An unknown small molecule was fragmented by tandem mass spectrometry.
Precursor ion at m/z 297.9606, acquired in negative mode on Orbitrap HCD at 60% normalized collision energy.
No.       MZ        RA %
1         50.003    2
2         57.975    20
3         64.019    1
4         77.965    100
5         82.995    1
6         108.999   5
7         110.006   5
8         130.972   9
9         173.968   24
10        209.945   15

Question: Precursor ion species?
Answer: [M-H]-
Question: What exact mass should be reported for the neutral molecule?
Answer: 298.9689
Question: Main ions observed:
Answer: 173.968 C5H4NO2S2-, 77.965 NO2S-, 57.975 CNS-
Question: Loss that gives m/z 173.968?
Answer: C3H5ClO3
Question: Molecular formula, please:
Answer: C8H10ClNO5S2
Question: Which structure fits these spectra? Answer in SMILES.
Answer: Cc1cc(S(=O)(=O)NCC(O)C(=O)O)sc1Cl
